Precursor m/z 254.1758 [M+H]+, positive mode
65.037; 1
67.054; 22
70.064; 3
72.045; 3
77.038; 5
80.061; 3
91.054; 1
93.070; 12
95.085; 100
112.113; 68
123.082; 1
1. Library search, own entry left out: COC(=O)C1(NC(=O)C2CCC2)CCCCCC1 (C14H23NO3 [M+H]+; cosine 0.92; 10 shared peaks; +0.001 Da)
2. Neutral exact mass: 253.1678
3. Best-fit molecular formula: C14H23NO3
4. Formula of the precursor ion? C14H24NO3+
5. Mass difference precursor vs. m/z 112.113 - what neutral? C7H10O3
6. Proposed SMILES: COC(=O)C1(NC(=O)C2CCC2)CCC(C)CC1
7. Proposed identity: methyl 1-cyclobutaneamido-4-methylcyclohexane-1-carboxylate
8. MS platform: Bruker timsTOF Pro 2
9. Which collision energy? 60 eV
10. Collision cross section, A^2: 157.3
